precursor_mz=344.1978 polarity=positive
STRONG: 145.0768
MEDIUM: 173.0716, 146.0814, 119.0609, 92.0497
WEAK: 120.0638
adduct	[M+H]+
candidate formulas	C19H25N3O3 (+2.7 ppm), C14H26ClN7O (+5.2 ppm), C14H31F2N3S2 (-6.5 ppm); 40 CHNOPSFCl formulas within 10 ppm
formula	C19H25N3O3
groups	amide, pyridine, morpholine, imidazole
smiles	Cc1cccn2cc(CC(=O)N3CC(C)OC4(CCOCC4)C3)nc12
instrument	Bruker timsTOF Pro 2
collision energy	60 eV
ccs	187.8
